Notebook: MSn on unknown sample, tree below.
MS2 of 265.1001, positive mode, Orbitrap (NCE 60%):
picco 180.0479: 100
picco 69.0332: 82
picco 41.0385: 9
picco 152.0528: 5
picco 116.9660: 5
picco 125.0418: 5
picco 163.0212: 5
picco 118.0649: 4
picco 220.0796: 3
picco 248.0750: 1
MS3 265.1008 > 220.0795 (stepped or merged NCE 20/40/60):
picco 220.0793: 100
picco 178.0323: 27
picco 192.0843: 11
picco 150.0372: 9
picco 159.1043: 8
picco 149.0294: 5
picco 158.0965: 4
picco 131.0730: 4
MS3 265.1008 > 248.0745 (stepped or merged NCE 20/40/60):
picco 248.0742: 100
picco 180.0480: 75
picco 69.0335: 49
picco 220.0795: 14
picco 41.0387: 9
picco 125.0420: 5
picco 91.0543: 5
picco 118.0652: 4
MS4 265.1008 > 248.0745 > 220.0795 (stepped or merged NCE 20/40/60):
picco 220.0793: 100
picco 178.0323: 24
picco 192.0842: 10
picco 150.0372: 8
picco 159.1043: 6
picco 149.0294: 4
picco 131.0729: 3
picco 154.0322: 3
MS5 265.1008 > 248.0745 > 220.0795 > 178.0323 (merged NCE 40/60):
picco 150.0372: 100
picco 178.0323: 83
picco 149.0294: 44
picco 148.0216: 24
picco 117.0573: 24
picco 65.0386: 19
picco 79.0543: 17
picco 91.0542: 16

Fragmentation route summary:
C13H17N2O2S+ -(CH3NO)-> C12H14NOS+
C13H17N2O2S+ -(H3N)-> C13H14NO2S+ -(CO)-> C12H14NOS+ -(C3H6)-> C9H8NOS+
1. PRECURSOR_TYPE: [M+H]+
2. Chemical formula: C13H16N2O2S
3. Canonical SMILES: NC(=O)c1c(NC(=O)C2CC2)sc2c1CCCC2
